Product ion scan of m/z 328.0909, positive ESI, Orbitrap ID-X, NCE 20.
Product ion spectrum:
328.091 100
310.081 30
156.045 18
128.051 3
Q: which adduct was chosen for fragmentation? [M+H]+
Molecule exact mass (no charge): 327.0842
Write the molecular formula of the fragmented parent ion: C17H15FN3OS+
Annotated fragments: 310.081 C17H13FN3S+
m/z 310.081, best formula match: C17H13FN3S+
In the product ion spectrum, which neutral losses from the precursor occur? H2O (water) to 310.081
From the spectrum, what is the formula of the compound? C17H14FN3OS
Double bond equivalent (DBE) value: 12
Substructures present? amide, benzene ring, pyridine, thiazole, aryl fluoride
Annotated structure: Cc1nc(-c2cccc(NC(=O)c3cc(C)c(F)cn3)c2)cs1
